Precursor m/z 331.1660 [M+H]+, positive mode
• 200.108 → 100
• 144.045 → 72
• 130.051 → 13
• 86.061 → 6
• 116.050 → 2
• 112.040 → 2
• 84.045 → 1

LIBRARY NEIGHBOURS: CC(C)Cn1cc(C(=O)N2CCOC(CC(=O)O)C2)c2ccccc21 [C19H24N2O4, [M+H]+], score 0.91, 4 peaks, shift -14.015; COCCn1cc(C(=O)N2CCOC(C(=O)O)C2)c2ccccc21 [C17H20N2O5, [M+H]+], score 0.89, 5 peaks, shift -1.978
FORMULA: C18H22N2O4
SMILES: CC(C)Cn1cc(C(=O)N2CCOC(C(=O)O)C2)c2ccccc21
INSTRUMENT: Bruker timsTOF Pro 2
COLLISION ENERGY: 40 eV
CCS: 177.9
